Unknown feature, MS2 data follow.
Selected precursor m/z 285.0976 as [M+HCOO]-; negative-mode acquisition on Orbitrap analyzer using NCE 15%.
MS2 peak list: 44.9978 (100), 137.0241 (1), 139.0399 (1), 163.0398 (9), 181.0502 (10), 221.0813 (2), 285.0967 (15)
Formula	C12H16O5
Smiles	CC(C)(O)C1OC1C1=CC(=O)C2(C)OC2C1O
Name	Acremine I
